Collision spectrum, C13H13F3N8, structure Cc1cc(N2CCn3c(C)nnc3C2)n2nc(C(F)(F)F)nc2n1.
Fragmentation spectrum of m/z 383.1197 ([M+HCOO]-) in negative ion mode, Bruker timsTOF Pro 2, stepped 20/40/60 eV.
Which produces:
{"data": [[151.024, 3], [175.023, 16], [201.040, 4, "C7H4F3N4-"], [241.058, 3], [242.066, 8, "C9H7F3N5-"], [337.114, 100, "C13H12F3N8-"]]}
CCS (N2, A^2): 184.8
